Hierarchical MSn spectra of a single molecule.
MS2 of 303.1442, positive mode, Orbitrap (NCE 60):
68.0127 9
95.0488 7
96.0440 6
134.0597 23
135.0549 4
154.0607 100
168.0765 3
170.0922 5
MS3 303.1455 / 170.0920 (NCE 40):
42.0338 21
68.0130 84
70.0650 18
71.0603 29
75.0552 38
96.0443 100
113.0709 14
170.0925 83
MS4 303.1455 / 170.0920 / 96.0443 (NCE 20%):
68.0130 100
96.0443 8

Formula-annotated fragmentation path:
C15H19N4O3+, minus C8H7NO gives C7H12N3O2+
What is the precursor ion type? [M+H]+. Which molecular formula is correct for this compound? C15H18N4O3. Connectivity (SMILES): CCN(N=Cc1ccc(OC)cc1)c1cc(=O)n(C)c(=O)[nH]1. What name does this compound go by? 4-methoxybenzaldehyde ethyl(1-methyl-2,6-dioxo-1,2,3,6-tetrahydropyrimidin-4-yl)hydrazone.
